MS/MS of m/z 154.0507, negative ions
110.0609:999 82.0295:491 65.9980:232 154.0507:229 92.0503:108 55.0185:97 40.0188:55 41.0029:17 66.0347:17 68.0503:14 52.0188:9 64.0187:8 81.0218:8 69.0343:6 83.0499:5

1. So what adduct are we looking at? [M-H]-
2. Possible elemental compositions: C5H11F2NS (-0.3 ppm), C7H9NO3 (-1.7 ppm)
3. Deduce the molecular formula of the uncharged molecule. C7H9NO3
4. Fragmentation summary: 110.0609 C6H8NO-, 82.0295 C4H4NO-, 65.9980 C3NO-
5. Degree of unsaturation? 4
6. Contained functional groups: carboxylic acid
7. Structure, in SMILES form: CCc1noc(C)c1C(=O)O
8. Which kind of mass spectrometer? Orbitrap ID-X
9. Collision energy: NCE 15/20/60 merged
